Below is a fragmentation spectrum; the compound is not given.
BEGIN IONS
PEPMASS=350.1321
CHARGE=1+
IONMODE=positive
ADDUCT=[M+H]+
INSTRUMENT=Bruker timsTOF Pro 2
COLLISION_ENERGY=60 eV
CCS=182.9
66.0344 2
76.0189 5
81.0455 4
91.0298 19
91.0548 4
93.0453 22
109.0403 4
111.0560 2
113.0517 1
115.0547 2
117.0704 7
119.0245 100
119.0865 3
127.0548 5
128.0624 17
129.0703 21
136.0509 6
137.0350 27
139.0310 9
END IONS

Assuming [M+H]+, subtracting the adduct gives 350.1321 - 1.0073 = 349.1248 Da for the neutral.
formula_candidates=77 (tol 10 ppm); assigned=C17H17F2N3O3; error=+2.9 ppm; rdbe=10
Taking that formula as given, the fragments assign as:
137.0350 C6H5N2O2+, loss of C11H13F2NO
136.0509 C6H6N3O+, loss of C11H12F2O2
129.0703 C10H9+, loss of C7H9F2N3O3
127.0548 C10H7+, loss of C7H11F2N3O3
119.0245 C6H3N2O+, loss of C11H15F2NO2
117.0704 C9H9+, loss of C8H9F2N3O3
93.0453 C5H5N2+, loss of C12H13F2NO3
Fragment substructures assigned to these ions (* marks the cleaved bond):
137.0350 *Oc1ccc(NC(*)=O)cn1
136.0509 *NC(=O)Nc1ccc(*)nc1
129.0703 *C1CCc2ccccc2C1*
127.0548 *C1CCc2ccccc2C1*
It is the C17H17F2N3O3 compound drawn as O=C(Nc1ccc(OC(F)F)nc1)NC1c2ccccc2CCC1O.
